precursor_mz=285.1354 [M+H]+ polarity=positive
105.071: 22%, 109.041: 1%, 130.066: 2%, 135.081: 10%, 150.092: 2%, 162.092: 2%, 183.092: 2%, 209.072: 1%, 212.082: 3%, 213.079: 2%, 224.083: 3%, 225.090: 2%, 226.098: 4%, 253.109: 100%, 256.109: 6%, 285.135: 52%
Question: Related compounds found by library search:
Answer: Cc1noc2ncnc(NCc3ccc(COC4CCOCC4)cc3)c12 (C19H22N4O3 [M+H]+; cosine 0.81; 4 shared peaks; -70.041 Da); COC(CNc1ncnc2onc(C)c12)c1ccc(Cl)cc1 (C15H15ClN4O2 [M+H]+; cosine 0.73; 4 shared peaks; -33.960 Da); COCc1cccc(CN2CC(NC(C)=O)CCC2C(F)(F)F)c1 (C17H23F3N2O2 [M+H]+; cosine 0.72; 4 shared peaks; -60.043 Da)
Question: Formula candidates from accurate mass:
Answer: C15H16N4O2 (+2.8 ppm), C11H21FO7 (+3.5 ppm), C10H17ClN8 (+5.8 ppm); 26 CHNOPSFCl formulas within 10 ppm
Question: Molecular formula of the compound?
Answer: C15H16N4O2
Question: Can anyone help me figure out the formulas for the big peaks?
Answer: 253.109 C14H13N4O+, 224.083 C13H10N3O+, 135.081 C9H11O+, 105.071 C8H9+
Question: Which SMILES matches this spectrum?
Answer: COCc1cccc(CNc2ncnc3onc(C)c23)c1
Question: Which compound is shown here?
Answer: N-{[3-(methoxymethyl)phenyl]methyl}-3-methyl-[1,2]oxazolo[5,4-d]pyrimidin-4-amine
Question: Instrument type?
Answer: Bruker timsTOF Pro 2
Question: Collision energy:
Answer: 20 eV
Question: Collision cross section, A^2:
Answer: 170.3
